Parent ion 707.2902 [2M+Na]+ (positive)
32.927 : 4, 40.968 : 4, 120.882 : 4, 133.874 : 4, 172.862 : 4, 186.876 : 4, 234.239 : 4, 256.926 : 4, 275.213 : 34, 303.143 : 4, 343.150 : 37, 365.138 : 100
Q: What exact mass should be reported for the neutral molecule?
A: 342.1492
Q: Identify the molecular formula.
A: C18H19FN4O2
Q: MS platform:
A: Bruker timsTOF Pro 2
Q: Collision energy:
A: 20/40/60 eV combined
Q: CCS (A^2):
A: 244.6
